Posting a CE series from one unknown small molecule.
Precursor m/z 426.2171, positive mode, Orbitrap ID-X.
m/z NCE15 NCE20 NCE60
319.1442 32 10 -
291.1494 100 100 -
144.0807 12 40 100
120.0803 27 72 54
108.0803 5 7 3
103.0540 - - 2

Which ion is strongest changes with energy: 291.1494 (C19H19N2O+) at the low end, 144.0807 (C10H10N+) at the high end.
Question: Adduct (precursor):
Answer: [M+H]+
Question: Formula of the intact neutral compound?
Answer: C27H27N3O2
Question: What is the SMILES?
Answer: Cc1[nH]c2ccccc2c1CC(=O)NC(Cc1ccccc1)C(=O)N(C)c1ccccc1
Question: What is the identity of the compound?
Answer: pf74
